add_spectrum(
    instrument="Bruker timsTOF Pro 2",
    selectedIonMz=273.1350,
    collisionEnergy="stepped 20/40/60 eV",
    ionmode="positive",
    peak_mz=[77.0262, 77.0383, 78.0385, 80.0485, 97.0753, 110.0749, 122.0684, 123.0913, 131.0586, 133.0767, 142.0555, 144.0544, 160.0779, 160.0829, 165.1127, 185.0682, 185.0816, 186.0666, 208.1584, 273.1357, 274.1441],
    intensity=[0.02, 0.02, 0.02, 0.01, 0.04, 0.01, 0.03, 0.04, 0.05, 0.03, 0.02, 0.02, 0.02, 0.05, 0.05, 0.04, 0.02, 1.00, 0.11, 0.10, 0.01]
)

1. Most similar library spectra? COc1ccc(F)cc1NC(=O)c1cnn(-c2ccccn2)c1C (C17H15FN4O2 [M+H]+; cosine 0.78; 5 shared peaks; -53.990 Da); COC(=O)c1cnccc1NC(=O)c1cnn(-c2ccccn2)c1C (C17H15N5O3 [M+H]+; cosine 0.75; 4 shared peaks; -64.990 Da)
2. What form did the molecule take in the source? [M+H]+
3. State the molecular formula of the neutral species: C14H16N4O2
4. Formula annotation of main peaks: 186.0666 C10H8N3O+
5. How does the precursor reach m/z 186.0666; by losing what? C4H9NO
6. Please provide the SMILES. Cn1cc(C(=O)NC2CCC2O)c(-c2cccnc2)n1
